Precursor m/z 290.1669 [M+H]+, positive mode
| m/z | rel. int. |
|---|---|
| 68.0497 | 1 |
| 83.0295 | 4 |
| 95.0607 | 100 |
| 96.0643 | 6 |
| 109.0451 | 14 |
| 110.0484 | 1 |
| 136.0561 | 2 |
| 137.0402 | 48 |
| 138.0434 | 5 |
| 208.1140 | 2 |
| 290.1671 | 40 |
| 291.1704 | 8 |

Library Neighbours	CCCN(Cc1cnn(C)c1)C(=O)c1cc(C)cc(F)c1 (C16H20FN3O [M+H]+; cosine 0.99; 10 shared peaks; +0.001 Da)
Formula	C16H20FN3O
Precursor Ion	C16H21FN3O+
Fragments	137.0402 C8H6FO+; 109.0451 C7H6F+; 95.0607 C5H7N2+
Diagnostic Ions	109.0451 = fluorobenzyl
Groups	amide, benzene ring, pyrazole, aryl fluoride
Smiles	c1nn(C)cc1CN(CCC)C(=O)c1cccc(C)c1F
Name	2-fluoro-3-methyl-N-[(1-methyl-1H-pyrazol-4-yl)methyl]-N-propylbenzamide
Instrument	Bruker timsTOF Pro 2
Collision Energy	stepped 20/40/60 eV
Ccs	173.6
